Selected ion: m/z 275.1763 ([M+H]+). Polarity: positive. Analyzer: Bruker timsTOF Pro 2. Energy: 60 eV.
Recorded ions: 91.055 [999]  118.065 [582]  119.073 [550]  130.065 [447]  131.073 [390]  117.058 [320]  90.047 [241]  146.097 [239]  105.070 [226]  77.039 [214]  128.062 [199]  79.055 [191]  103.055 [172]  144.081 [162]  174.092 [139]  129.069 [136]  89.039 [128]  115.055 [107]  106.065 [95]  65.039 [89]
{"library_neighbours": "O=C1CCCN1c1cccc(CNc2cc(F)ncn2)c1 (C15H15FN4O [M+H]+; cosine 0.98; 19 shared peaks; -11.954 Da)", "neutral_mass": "274.1681", "candidate_formulas": "C16H22N2O2 (+3.3 ppm), C15H27ClO2 (-3.4 ppm), C11H23ClN6 (+6.4 ppm), C11H22F4N2O (+8.0 ppm); 10 CHNOPSFCl formulas within 10 ppm", "formula": "C16H22N2O2", "precursor_ion": "C16H23N2O2+", "fragments": "119.073 C8H9N+, 118.065 C8H8N+, 91.055 C7H7+", "smiles": "O=C1CCCN1c1cccc(CNCC2(O)CCC2)c1", "name": "1-[3-({[(1-hydroxycyclobutyl)methyl]amino}methyl)phenyl]pyrrolidin-2-one"}
